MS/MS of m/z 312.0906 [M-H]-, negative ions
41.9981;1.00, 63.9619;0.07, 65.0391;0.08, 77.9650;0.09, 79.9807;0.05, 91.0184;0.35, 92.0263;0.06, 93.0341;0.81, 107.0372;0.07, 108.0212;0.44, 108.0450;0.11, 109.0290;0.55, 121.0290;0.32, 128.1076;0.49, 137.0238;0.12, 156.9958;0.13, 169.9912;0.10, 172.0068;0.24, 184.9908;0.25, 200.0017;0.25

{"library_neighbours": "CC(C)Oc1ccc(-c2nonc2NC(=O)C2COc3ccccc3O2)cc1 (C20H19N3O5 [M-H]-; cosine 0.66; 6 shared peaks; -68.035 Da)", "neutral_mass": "313.0984", "formula": "C14H19NO5S", "precursor_ion": "C14H18NO5S-", "fragments": "184.9908 C7H5O4S-; 128.1076 C7H14NO-; 121.0290 C7H5O2-; 109.0290 C6H5O2-; 108.0212 C6H4O2-; 93.0341 C6H5O-; 91.0184 C6H3O-; 41.9981 CNO-", "diagnostic_ions": "41.9981 = cyanate", "smiles": "c1cc2c(cc1S(=O)(=O)NC(=O)CC(C)C(C)C)OCO2", "instrument": "Orbitrap ID-X", "collision_energy": "60% (normalized)"}
